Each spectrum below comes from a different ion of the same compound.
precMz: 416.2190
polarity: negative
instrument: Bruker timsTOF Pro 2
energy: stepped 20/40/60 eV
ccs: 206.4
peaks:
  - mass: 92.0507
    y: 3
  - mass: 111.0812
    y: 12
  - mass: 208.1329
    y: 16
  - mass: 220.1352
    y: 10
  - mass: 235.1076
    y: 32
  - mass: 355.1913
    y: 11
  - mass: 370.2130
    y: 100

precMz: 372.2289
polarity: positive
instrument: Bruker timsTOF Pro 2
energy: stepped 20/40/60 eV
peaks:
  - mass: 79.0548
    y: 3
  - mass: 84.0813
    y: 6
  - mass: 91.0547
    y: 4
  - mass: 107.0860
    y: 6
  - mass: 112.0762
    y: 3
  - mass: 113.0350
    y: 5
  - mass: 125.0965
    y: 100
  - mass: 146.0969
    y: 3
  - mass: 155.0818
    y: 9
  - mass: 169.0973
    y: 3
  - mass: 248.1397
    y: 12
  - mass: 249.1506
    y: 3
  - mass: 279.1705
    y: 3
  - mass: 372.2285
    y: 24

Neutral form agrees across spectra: 371.2208 from 416.2190 as [M+HCOO]-, 371.2216 from 372.2289 as [M+H]+.
{"formula": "C21H29N3O3", "fragments": "from the [M+HCOO]- precursor, 370.2130 C21H28N3O3-, 235.1076 C12H15N2O3-, 220.1352 C13H18NO2-, 208.1329 C12H18NO2-, 111.0812 C7H11O-", "smiles": "C=C(C)C1OCCC1CNC(=O)N(C)C1CCCN(c2ccccc2)C1=O", "name": "1-methyl-1-(2-oxo-1-phenylpiperidin-3-yl)-3-{[2-(prop-1-en-2-yl)oxolan-3-yl]methyl}urea"}
